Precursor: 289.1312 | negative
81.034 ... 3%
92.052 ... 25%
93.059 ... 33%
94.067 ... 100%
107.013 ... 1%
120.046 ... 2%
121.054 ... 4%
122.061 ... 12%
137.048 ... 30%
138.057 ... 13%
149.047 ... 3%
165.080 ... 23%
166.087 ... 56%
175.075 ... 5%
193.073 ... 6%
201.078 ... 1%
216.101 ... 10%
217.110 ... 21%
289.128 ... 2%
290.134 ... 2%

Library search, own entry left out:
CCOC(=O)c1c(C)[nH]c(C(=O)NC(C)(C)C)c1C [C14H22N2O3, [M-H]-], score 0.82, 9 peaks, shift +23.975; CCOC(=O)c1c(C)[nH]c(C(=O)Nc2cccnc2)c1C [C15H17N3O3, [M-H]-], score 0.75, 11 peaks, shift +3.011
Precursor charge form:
[M-H]-
Formula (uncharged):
C14H18N4O3
What's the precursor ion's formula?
C14H17N4O3-
SMILES:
C(=O)(Nc1cnn(C)c1)c1[nH]c(C)c(C(=O)OCC)c1C
Which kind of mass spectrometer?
Bruker timsTOF Pro 2
Which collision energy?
40 eV
CCS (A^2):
174.7
